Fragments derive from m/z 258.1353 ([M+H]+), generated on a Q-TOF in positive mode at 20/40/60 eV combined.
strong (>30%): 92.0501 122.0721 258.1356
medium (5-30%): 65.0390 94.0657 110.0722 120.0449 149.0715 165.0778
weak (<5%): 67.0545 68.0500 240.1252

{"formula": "C13H15N5O", "smiles": "Cc1cccc(C(=O)NCc2nnc3n2CCC3)n1"}
